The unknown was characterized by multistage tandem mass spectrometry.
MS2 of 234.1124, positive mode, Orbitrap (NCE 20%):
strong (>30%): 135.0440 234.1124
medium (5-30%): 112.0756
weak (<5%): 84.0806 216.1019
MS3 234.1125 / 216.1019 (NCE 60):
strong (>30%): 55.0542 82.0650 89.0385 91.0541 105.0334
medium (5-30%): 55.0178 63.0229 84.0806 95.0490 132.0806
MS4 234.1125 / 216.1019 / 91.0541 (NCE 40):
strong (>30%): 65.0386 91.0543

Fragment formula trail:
C13H16NO3+, minus H2O gives C13H14NO2+, minus C6H7NO2 gives C7H7+
Adduct	[M+H]+
Formula	C13H15NO3
Smiles	O=C(O)c1ccc(CN2CCCCC2=O)cc1
